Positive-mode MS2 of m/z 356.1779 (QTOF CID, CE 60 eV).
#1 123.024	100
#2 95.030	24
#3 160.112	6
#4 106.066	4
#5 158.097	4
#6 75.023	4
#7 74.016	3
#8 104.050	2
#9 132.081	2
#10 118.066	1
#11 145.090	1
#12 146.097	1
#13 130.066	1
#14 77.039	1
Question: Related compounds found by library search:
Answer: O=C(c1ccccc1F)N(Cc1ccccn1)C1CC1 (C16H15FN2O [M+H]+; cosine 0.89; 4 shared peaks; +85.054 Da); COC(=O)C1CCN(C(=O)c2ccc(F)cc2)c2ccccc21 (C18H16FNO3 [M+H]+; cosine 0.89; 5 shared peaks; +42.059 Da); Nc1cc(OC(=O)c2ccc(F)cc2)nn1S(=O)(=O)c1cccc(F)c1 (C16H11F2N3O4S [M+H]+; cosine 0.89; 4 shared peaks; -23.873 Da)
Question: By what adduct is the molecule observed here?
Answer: [M+H]+
Question: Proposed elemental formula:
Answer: C20H22FN3O2
Question: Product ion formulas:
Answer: 160.112 C11H14N+, 123.024 C7H4FO+, 95.030 C6H4F+
Question: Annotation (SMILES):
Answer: O=C(CNC(=O)c1ccccc1F)NCC1CCN(c2ccccc2)C1
Question: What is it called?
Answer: 2-[(2-fluorophenyl)formamido]-N-[(1-phenylpyrrolidin-3-yl)methyl]acetamide
